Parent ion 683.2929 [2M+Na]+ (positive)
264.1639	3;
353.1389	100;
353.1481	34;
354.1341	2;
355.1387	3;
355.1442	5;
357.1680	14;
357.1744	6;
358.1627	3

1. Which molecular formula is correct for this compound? C17H22N4OS
2. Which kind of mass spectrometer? Bruker timsTOF Pro 2
3. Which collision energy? 20 eV
4. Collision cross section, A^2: 274.3
